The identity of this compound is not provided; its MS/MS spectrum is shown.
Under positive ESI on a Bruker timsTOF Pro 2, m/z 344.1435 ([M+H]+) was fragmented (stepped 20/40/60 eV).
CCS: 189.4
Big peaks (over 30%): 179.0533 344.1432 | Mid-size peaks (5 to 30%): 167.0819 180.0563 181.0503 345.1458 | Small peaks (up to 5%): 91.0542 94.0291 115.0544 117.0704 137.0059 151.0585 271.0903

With [M+H]+ as the ion type, we get M = 344.1435 - 1.0073 = 343.1362.
Tolerance 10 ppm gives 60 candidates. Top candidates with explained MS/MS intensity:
C16H15F2N7 +1.5 ppm, 85%
C18H21N3O2S +2.3 ppm, 88%
C16H26NO3PS -2.6 ppm, 86%
C17H26ClNO2S -3.1 ppm, 86%
The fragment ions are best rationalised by C18H21N3O2S (delta +2.3 ppm, RDBE 10).
Explained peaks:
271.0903 C15H15N2OS+, loss of C3H7NO
179.0533 C10H11OS+, loss of C8H11N3O
137.0059 C7H5OS+, loss of C11H17N3O
Fragment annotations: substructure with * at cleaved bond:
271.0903 *c1cc(NC(=O)c2cc3c(s2)CCC(C)C3)ccn1
179.0533 *C(=O)c1cc2c(s1)CCC(C)C2
Our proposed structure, CC1CCc2sc(C(=O)Nc3ccnc(C(=O)N(C)C)c3)cc2C1, matches the formula C18H21N3O2S.
